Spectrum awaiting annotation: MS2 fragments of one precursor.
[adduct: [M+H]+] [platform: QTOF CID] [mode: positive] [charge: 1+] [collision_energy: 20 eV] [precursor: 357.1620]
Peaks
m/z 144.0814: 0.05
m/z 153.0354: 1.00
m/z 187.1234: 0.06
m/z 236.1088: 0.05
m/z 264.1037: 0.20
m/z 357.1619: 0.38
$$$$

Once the [M+H]+ adduct is accounted for, M = 357.1620 - 1.0073 = 356.1547 Da.
Searched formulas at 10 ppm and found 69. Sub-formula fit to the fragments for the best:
C12H20N8O5 -2.6 ppm, 100%
C20H21FN2O3 +3.1 ppm, 100%
C17H26Cl2N4 +3.6 ppm, 100%
C16H20N8S +4.4 ppm, 100%
Fragment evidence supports C20H21FN2O3 and C12H20N8O5 equally; accepted formula C20H21FN2O3 at +3.1 ppm with RDBE 11.
Fragment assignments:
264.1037 C14H15FNO3+, loss of C6H7N
236.1088 C13H15FNO2+, loss of C7H7NO
187.1234 C12H15N2+, loss of C8H7FO3
153.0354 C8H6FO2+, loss of C12H16N2O
Substructures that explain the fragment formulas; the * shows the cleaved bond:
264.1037 *C(=O)C1CCCN(C(=O)c2ccc(OC)c(F)c2)C1
236.1088 *C1CCCN(C(=O)c2ccc(OC)c(F)c2)C1
153.0354 *C(=O)c1ccc(OC)c(F)c1
Compound: 1-(3-fluoro-4-methoxybenzoyl)-N-phenylpiperidine-3-carboxamide. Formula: C20H21FN2O3. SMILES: COc1ccc(C(=O)N2CCCC(C(=O)Nc3ccccc3)C2)cc1F.
